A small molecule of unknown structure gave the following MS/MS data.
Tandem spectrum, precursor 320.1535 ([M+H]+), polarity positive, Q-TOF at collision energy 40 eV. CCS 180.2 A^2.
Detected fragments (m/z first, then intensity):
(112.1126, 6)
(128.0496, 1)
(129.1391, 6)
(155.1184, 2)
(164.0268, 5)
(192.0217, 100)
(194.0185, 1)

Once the [M+H]+ adduct is accounted for, M = 320.1535 - 1.0073 = 319.1462 Da.
33 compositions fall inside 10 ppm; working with C17H22ClN3O (+3.4 ppm; RDBE 8).
My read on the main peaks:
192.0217 C10H7ClNO+, loss of C7H16N2
164.0268 C9H7ClN+, loss of C8H16N2O
129.1391 C7H17N2+, loss of C10H6ClNO
112.1126 C7H14N+, loss of C10H9ClN2O
Fragment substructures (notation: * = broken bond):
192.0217 *C(=O)c1c(C)[nH]c2ccc(Cl)cc12
164.0268 *c1c(C)[nH]c2ccc(Cl)cc12
129.1391 *NCC1(C)CCCNC1
112.1126 *CC1(C)CCCNC1
Identified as 5-chloro-2-methyl-N-[(3-methylpiperidin-3-yl)methyl]-1H-indole-3-carboxamide (C17H22ClN3O); SMILES: C1CNCC(C)(CNC(=O)c2c(C)[nH]c3ccc(Cl)cc23)C1
Without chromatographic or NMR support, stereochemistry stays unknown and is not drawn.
